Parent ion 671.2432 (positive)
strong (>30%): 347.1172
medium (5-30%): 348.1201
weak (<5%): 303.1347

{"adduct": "[2M+Na]+", "formula": "C19H17FN2O2", "precursor_ion": "C38H34F2N4NaO4+", "instrument": "Bruker timsTOF Pro 2", "collision_energy": "20/40/60 eV combined", "ccs": "259.1"}
